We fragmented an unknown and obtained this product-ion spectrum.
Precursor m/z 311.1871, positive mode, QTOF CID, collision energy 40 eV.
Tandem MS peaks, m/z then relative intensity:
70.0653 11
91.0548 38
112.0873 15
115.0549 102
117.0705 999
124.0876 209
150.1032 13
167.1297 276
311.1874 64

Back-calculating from [M+H]+, 311.1871 - 1.0073 yields a neutral mass of 310.1798 Da.
formula_candidates=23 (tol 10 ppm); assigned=C18H22N4O; error=+1.5 ppm; rdbe=10
Annotated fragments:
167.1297 C8H15N4+, loss of C10H8O
124.0876 C6H10N3+, loss of C12H13NO
117.0705 C9H9+, loss of C9H14N4O
115.0549 C9H7+, loss of C9H16N4O
91.0548 C7H7+, loss of C11H16N4O; benzyl/tropylium
Assign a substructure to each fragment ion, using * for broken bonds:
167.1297 *N1CCn2c(nnc2C(C)C)C1
117.0705 *C1CCc2ccccc21
115.0549 *C1CCc2ccccc21
91.0548 *Cc1ccccc1*
So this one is 7-(2,3-dihydro-1H-indene-1-carbonyl)-3-(propan-2-yl)-5H,6H,7H,8H-[1,2,4]triazolo[4,3-a]pyrazine, C18H22N4O, with SMILES CC(C)c1nnc2n1CCN(C(=O)C1CCc3ccccc31)C2.
